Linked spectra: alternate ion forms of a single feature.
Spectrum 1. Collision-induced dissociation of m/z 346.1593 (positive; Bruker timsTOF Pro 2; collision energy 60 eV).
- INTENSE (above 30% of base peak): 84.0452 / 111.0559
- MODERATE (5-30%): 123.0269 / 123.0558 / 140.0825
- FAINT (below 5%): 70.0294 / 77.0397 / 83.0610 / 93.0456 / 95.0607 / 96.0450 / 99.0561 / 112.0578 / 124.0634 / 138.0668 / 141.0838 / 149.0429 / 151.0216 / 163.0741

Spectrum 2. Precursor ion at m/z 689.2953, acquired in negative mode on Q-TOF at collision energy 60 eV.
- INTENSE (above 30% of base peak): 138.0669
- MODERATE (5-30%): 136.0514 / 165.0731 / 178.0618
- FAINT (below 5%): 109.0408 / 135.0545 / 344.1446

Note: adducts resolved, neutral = 345.1520 from 346.1593 as [M+H]+; 345.1513 from 689.2953 as [2M-H]-.
formula: C18H23N3O2S
fragments: from the [M+H]+ precursor, 140.0825 C6H10N3O+, 124.0634 C6H8N2O+, 123.0558 C6H7N2O+, 123.0269 C7H7S+, 111.0559 C5H7N2O+
smiles: Cc1cc(=O)[nH]c(CNC(=O)CSc2ccc(C(C)(C)C)cc2)n1
